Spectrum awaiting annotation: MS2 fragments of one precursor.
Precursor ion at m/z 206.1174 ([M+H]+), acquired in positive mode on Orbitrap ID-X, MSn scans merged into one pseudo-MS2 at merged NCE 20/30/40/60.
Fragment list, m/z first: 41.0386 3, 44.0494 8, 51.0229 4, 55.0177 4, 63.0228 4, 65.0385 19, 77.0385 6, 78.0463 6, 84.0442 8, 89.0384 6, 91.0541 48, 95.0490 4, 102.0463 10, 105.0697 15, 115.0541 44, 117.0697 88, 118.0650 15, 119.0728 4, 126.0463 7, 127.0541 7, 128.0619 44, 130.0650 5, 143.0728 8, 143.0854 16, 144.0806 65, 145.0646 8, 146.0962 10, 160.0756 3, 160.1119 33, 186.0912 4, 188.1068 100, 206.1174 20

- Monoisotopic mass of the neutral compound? 205.1103
- Write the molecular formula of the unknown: C12H15NO2
- Which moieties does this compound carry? carboxylic acid; secondary amine; benzene ring; piperidine
- Putative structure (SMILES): O=C(O)C1CNCC(c2ccccc2)C1
- Known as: 5-phenylpiperidine-3-carboxylic acid
